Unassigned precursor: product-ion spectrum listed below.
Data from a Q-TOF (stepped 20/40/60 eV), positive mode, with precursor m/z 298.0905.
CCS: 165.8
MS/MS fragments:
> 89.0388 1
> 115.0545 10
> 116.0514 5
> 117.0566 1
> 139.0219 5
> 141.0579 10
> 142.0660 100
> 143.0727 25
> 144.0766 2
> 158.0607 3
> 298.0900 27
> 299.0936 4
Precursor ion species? [M+H]+
The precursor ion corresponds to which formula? C17H16NO2S+
Which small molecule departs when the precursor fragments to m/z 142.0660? C7H8O2S
Formula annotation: C17H15NO2S
Double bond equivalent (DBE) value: 11
Write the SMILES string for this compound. Cc1ccc(S(=O)(=O)Cc2cccc3cccnc23)cc1
